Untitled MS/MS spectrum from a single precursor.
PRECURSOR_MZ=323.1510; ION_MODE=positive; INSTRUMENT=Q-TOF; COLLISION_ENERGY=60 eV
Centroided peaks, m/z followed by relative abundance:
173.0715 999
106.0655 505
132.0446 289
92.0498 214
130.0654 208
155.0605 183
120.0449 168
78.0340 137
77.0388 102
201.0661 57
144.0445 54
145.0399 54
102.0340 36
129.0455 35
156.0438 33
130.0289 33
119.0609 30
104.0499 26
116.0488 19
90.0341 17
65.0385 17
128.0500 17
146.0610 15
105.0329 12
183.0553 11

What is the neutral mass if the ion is [M+H]+? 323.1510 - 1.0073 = 322.1437 Da.
Elemental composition C18H18N4O2 (+2.3 ppm, RDBE 12), picked from 39 formulas within 10 ppm.
Fragments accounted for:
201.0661 C11H9N2O2+, loss of C7H10N2
173.0715 C10H9N2O+, loss of C8H10N2O
155.0605 C10H7N2+, loss of C8H12N2O2
132.0446 C8H6NO+, loss of C10H13N3O
120.0449 C7H6NO+, loss of C11H13N3O
106.0655 C7H8N+, loss of C11H11N3O2
92.0498 C6H6N+, loss of C12H13N3O2
78.0340 C5H4N+, loss of C13H15N3O2
77.0388 C6H5+, loss of C12H14N4O2; phenyl
With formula C18H18N4O2, the structure that explains the spectrum is CC(NC(=O)CCc1nc2ccccc2c(=O)[nH]1)c1ccccn1.
